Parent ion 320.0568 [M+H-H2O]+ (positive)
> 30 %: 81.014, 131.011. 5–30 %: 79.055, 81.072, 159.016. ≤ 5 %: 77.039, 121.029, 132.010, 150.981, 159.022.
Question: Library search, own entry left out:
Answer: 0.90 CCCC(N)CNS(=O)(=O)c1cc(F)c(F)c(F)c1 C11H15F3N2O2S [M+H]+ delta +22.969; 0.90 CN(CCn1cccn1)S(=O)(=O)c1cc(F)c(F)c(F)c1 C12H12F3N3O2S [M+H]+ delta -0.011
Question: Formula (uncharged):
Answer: C13H14F3NO4S
Question: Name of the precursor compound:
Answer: 4-(3,4,5-trifluorobenzenesulfonamido)cyclohexane-1-carboxylic acid
Question: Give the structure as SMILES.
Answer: O=C(O)C1CCC(NS(=O)(=O)c2cc(F)c(F)c(F)c2)CC1
Question: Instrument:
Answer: Bruker timsTOF Pro 2
Question: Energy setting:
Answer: 60 eV
Question: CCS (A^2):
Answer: 165.2
